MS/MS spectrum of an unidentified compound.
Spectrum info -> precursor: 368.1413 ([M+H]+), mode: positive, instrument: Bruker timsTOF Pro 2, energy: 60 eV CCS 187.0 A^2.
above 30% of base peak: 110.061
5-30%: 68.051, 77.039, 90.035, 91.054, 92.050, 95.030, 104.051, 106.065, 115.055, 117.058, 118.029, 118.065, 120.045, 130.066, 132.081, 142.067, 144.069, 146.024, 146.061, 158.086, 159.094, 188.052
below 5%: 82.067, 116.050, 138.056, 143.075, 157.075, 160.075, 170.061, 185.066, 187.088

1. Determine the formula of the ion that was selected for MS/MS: C20H19FN3O3+
2. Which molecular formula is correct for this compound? C20H18FN3O3
3. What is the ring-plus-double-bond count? 13
4. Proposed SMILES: Cc1noc(C)c1CC(=O)Nc1cccc(C(=O)Nc2cccc(F)c2)c1
